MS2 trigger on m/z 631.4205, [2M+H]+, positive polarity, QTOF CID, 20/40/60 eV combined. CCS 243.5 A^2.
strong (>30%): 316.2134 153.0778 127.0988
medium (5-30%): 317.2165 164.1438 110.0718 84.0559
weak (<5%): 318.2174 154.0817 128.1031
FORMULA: C17H25N5O
GROUPS: urea; benzene ring
SMILES: C(C)(NC(=O)NCC(C)(C)c1ccccc1C)c1nncn1C
